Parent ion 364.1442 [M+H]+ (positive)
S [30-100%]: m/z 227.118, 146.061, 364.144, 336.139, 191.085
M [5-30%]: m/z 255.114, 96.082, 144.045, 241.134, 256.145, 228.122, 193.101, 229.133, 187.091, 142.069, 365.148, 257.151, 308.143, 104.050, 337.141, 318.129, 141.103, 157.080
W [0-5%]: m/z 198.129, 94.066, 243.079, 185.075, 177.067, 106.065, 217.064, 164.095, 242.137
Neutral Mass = 363.1365
Formula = C16H21N5O3S
Smiles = n1(-c2ccccc2)cc(C(=O)N2CCCC(CNS(C)(=O)=O)C2)nn1
Instrument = Bruker timsTOF Pro 2
Collision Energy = 20 eV
Ccs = 180.5
